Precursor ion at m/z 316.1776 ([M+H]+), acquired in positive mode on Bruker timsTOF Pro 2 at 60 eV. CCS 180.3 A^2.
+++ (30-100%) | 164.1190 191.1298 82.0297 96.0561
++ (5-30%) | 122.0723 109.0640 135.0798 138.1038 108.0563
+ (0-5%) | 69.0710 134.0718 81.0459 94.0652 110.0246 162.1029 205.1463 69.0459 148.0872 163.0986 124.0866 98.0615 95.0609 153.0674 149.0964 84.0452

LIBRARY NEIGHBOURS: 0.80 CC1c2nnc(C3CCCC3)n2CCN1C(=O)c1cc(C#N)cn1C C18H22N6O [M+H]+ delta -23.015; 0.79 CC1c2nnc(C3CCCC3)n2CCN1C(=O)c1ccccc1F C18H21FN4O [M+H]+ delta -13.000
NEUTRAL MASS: 315.1695
FORMULA: C16H21N5O2
FRAGMENTS: 191.1298 C10H15N4+; 164.1190 C9H14N3+; 138.1038 C7H12N3+; 122.0723 C6H8N3+; 108.0563 C5H6N3+; 96.0561 C4H6N3+; 82.0297 C4H4NO+; 69.0710 C5H9+
SMILES: C1(C)c2nnc(C3CCCC3)n2CCN1C(=O)c1cc(C)no1
